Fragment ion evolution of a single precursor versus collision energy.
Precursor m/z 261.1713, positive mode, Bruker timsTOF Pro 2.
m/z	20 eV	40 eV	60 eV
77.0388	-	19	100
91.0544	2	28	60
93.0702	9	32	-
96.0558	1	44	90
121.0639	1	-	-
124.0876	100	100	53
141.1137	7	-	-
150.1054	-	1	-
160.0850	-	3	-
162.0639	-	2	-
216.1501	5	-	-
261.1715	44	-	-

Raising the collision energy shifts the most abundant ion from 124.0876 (C6H10N3+) to 77.0388 (C6H5+).
1. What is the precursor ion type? [M+H-NH3]+
2. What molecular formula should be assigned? C14H23N5O
3. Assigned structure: C1(N)CC2CC(C(=O)NCc3nn(CC)nc3C)CC12
